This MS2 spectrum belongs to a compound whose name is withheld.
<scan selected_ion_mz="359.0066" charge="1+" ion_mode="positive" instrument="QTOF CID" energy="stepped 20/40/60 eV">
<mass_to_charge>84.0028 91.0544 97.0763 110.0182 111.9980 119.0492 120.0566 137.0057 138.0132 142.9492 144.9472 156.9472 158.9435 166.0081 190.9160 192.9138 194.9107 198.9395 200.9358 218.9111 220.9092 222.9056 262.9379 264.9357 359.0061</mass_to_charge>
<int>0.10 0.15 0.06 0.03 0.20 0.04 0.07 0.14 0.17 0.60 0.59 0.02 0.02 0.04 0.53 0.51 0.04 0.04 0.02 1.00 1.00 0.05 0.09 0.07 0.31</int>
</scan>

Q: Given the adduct [M+H]+, what is the neutral mass? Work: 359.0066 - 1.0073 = 357.9993 Da.
Elemental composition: C13H15BrN2O3S, +1.8 ppm, RDBE 7.
Identify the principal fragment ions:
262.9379 C8H8BrO3S+, loss of C5H8N2
218.9111 C6H4BrO2S+, loss of C7H12N2O
190.9160 C5H4BrOS+, loss of C8H12N2O2
142.9492 C5H4Br+, loss of C8H12N2O3S
138.0132 C7H6OS+, loss of C6H10BrN2O2
137.0057 C7H5OS+, loss of C6H11BrN2O2
91.0544 C7H7+, loss of C6H9BrN2O3S
Structure: CCOc1ccc(Br)cc1S(=O)(=O)n1nc(C)cc1C (C13H15BrN2O3S).
